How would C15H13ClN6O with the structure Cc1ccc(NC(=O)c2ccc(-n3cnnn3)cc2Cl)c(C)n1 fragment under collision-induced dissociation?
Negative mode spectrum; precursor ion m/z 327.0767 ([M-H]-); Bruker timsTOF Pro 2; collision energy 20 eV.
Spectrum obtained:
115.0299=100 (C7H3N2-)
151.0067=95
179.0129=63 (C7H4ClN4-)
236.0834=10
263.0948=22
272.0598=12
299.0721=58
327.0782=75 (C15H12ClN6O-)
